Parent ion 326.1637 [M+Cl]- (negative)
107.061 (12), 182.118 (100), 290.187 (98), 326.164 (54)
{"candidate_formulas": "C16H25N3O2 (-1.3 ppm), C11H26ClN7 (+1.6 ppm), C9H25N9S (-3.7 ppm), C9H22FN9O (+4.0 ppm)", "formula": "C16H25N3O2", "smiles": "Cc1cnccc1NC(=O)NC(C)(CO)C1CCCCC1", "instrument": "Orbitrap ID-X", "collision_energy": "20% (normalized)"}
